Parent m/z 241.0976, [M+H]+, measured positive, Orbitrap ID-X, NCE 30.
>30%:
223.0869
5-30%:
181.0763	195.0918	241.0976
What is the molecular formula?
C14H12N2O2
Molecular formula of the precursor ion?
C14H13N2O2+
Write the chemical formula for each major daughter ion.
223.0869 C14H11N2O+; 195.0918 C13H11N2+; 181.0763 C12H9N2+
Can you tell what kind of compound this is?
Alkaloids and derivatives > Harmala alkaloids
Predicted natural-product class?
Alkaloids; Tryptophan alkaloids; Carboline alkaloids
Give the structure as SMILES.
O=C(O)CCc1nccc2c1[nH]c1ccccc12
Chemical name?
3-(9H-pyrido(3,4-b)indol-1-yl)propanoic acid
Anyone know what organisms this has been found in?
Picrasma quassioides, Eurycoma longifolia, Aerva lanata and others
